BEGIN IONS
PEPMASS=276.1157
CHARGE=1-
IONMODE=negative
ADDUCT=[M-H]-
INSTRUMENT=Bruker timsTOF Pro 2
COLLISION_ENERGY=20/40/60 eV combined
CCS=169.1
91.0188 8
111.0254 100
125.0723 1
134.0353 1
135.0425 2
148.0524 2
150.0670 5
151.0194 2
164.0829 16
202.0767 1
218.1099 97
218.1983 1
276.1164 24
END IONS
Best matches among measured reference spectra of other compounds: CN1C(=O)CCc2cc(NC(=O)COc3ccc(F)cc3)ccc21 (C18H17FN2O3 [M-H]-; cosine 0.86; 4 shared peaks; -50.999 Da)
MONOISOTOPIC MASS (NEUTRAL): 277.1227
Anyone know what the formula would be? C14H16FN3O2
Determine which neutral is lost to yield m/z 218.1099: C2H2O2
Output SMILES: c1c(C(C)C)n[nH]c1NC(=O)COc1ccc(F)cc1
Title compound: 2-(4-fluorophenoxy)-N-[3-(propan-2-yl)-1H-pyrazol-5-yl]acetamide
